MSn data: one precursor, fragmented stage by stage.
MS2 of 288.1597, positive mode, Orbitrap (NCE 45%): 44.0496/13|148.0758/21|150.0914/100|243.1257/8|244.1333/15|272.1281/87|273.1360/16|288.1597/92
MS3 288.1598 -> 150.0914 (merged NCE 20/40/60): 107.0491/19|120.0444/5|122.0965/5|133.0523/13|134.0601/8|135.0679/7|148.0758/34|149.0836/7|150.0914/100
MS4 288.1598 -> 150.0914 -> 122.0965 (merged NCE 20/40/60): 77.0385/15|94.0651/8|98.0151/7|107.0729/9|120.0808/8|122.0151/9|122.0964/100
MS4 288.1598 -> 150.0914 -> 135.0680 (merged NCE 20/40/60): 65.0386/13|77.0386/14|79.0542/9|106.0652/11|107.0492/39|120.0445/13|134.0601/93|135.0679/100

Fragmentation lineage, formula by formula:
C17H22NO3+ -(C8H10O2)-> C9H12NO+ -(CO)-> C8H12N+
C17H22NO3+ -(C8H10O2)-> C9H12NO+ -(CH3)-> C8H9NO+
Adduct	[M+H]+
Formula	C17H21NO3
Smiles	COc1ccc(C23CCC(=O)C=C2N(C)CC3)cc1OC
Name	D7-Mesembrenone
